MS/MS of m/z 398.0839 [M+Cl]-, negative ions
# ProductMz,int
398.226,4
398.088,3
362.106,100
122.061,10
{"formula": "C18H19ClFN3O2", "rdbe": "10", "groups": "amide, aniline nitrogen, benzene ring, pyrrolidine, aryl fluoride, aryl chloride", "smiles": "c1(Cl)ccc(N2CCC(NC(=O)c3onc4c3CCCC4)C2)c(F)c1", "instrument": "Bruker timsTOF Pro 2", "collision_energy": "20 eV", "ccs": "194.7"}
